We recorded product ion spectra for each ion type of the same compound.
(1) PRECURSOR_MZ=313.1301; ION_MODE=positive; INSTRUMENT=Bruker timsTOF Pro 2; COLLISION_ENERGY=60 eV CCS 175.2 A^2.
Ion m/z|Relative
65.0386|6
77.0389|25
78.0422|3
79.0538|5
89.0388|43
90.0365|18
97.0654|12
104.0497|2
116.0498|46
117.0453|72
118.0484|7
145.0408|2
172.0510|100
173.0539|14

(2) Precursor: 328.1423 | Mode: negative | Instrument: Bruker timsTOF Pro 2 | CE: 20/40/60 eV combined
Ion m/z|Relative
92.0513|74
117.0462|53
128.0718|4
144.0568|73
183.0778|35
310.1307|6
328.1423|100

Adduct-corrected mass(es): 329.1494 from 313.1301 as [M+H-NH3]+; 329.1496 from 328.1423 as [M-H]-.
Question: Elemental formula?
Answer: C16H19N5O3
Question: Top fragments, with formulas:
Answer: from the [M-H]- precursor, 310.1307 C16H16N5O2-, 183.0778 C8H11N2O3-, 144.0568 C8H6N3-, 117.0462 C7H5N2-, 92.0513 C6H6N-
Question: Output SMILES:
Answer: NC(=O)C1(CNC(=O)c2cnn(-c3ccccc3)n2)CCOCC1
